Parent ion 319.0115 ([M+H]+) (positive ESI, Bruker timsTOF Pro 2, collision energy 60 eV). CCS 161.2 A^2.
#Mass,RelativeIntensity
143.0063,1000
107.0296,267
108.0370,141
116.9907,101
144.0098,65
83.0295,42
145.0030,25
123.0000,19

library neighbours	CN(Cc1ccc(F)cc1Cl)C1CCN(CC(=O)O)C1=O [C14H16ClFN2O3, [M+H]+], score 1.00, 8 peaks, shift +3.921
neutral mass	318.0041
formula	C12H9ClF2N2O2S
fragments	143.0063 C7H5ClF+, 108.0370 C7H5F+, 107.0296 C7H4F+
rdbe	8
name	1-(3-chloro-4-fluorophenyl)-N-(3-fluoropyridin-4-yl)methanesulfonamide
smiles	O=S(=O)(Cc1ccc(F)c(Cl)c1)Nc1ccncc1F
